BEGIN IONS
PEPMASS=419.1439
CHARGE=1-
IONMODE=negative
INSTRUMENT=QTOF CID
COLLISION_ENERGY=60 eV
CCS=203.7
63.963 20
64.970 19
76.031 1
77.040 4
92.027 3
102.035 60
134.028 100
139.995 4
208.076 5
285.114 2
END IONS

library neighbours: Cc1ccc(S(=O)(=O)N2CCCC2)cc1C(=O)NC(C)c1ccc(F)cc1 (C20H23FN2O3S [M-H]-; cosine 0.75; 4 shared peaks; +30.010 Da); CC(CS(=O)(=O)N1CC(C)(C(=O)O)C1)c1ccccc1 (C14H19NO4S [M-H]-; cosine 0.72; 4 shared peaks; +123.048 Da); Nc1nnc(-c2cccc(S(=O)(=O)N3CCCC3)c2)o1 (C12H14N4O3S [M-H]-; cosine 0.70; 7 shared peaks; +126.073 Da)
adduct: [M-H]-
formula: C24H24N2O3S
fragments: 208.076 C14H10NO-; 139.995 C6H4O2S-; 134.028 C4H8NO2S-; 102.035 C7H4N-; 77.040 C6H5-; 64.970 HO2S-; 63.963 O2S-
smiles: O=C(NC(c1ccccc1)c1ccccc1)c1cccc(S(=O)(=O)N2CCCC2)c1
